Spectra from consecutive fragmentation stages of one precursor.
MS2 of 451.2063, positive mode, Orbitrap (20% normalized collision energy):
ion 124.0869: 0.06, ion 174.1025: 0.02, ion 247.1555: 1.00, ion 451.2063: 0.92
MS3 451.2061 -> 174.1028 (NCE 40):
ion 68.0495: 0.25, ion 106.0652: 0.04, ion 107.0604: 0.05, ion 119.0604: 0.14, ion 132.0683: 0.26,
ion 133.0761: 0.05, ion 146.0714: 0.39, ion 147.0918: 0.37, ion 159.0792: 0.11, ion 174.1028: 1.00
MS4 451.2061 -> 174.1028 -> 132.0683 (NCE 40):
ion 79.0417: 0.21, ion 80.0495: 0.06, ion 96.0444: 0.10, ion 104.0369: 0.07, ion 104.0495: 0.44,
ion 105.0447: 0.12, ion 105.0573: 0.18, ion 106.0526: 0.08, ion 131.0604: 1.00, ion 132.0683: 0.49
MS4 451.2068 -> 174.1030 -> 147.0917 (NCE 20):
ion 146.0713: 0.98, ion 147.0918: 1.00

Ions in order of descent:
C21H26F3N6O2+ -(C11H14F3N3O2)-> C10H12N3+ -(C2H4N)-> C8H8N2+
C21H26F3N6O2+ -(C11H14F3N3O2)-> C10H12N3+ -(CHN)-> C9H11N2+
adduct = [M+H]+
formula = C21H25F3N6O2
smiles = N1(c2cnc(OC)c(C(F)(F)F)c2)CCc2ncnc(NC3CCN(C(=O)CC)C3)c2C1
name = Leniolisib
